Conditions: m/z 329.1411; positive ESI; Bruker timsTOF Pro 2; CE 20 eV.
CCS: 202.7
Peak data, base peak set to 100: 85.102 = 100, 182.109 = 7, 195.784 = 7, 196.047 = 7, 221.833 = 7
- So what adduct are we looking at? [M+H]+
- Monoisotopic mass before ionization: 328.1336
- Formula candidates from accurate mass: C17H17FN4O2 (+0.8 ppm), C10H17FN10S (-1.3 ppm), C13H26Cl2N2O3 (+5.4 ppm), C11H19F3N4O4 (-6.1 ppm), C17H22F2O2S (+9.0 ppm); 50 CHNOPSFCl formulas within 10 ppm
- Predicted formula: C17H17FN4O2
- Molecular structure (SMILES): N#Cc1cc(C(=O)NCC2CCCOC2c2cn[nH]c2)ccc1F
